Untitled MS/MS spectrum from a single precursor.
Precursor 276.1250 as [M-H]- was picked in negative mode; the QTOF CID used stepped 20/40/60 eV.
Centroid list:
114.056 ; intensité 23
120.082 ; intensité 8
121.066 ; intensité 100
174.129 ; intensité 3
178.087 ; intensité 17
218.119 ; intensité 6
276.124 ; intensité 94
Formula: C15H19NO4
Name: (1s,3s)-3-[2-(2,5-dimethylphenoxy)acetamido]cyclobutane-1-carboxylic acid
Smiles: Cc1ccc(C)c(OCC(=O)NC2CC(C(=O)O)C2)c1
